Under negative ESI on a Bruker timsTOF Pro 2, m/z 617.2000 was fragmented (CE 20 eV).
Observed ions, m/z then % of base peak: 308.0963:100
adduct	[2M-H]-
formula	C15H19NO4S
